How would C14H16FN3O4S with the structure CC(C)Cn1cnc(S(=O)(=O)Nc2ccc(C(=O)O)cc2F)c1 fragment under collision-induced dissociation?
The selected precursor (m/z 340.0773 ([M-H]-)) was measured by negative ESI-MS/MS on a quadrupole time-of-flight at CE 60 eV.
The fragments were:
89.0273	76
97.9945	44
107.0619	38
109.0343	100
123.0924	68
141.0455	45
155.0484	43
168.0569	83
